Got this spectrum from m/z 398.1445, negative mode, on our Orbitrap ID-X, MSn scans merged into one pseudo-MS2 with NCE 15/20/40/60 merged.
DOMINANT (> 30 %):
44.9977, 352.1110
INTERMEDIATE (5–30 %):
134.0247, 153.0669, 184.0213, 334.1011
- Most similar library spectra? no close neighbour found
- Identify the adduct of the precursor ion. [M+HCOO]-
- Possible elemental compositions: C16H18F3N5O (-0.1 ppm), C12H24ClN5O5 (-0.8 ppm), C12H25FN5O2PS (+3.5 ppm), C13H20ClN9O (-4.6 ppm); 28 CHNOPSFCl formulas within 5 ppm
- State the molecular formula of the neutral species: C16H18F3N5O
- Output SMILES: FC(F)(F)c1ccc(-n2nnnc2CN2CCOC3(CCC3)C2)cc1
